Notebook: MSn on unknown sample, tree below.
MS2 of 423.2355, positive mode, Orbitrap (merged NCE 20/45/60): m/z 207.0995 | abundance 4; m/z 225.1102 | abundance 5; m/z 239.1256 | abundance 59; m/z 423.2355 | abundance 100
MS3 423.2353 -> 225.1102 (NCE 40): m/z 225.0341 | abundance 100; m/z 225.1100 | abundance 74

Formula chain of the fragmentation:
C21H36NaO7+ -(C11H18O3)-> C10H18NaO4+
1. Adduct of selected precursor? [M+Na]+
2. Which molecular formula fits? C21H36O7
3. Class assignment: Carboxylic acids and derivatives / Dicarboxylic acids and derivatives
4. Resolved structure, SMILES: CCC(O)CC1CCC(C(C)C(=O)OC(C)CC2CCC(C(C)C(=O)O)O2)O1
5. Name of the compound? Bonactin
6. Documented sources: Streptomyces griseus
